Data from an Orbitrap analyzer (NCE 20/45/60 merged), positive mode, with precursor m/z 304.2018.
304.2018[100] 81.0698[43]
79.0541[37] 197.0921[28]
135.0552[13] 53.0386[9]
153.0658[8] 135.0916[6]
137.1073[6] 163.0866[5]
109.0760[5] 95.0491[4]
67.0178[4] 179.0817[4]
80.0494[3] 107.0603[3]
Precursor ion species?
[M+H]+
Q: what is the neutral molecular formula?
C17H25N3O2
Fragmentation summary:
135.0916 C8H11N2+; 135.0552 C7H7N2O+; 81.0698 C6H9+; 79.0541 C6H7+; 53.0386 C4H5+
Assign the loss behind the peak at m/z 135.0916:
C9H15NO2
Assigned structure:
CCn1nc2c(c1C(=O)NCC=CC1CC1)CC(C)OC2C
